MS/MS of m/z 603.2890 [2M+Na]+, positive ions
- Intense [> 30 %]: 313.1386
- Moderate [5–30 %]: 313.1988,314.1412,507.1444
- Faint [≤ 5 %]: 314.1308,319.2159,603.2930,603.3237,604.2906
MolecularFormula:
C13H18N6O2
Total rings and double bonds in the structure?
8
MS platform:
Bruker timsTOF Pro 2
Collision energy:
20 eV
Collision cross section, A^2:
293.4
